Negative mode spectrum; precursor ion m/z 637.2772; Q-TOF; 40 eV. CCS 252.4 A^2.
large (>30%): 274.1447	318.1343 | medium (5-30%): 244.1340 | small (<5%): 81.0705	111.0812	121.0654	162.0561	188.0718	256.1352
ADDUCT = [2M-H]-
NEUTRAL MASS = 319.1420
FORMULA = C17H21NO5
FRAGMENTS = 318.1343 C17H20NO5-; 274.1447 C16H20NO3-; 244.1340 C15H18NO2-
SMILES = COc1cc(CNC(=O)C2CC23CCOCC3)ccc1C(=O)O
NAME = 2-methoxy-4-[({6-oxaspiro[2.5]octan-1-yl}formamido)methyl]benzoic acid
